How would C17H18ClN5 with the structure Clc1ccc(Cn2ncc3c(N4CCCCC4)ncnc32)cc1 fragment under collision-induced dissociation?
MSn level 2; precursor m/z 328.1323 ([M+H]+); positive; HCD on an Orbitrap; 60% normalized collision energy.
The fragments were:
m/z (Th): 69.070, 125.015, 272.070, 292.156, 326.117, 328.133
rel_int: 21, 999, 59, 66, 21, 163
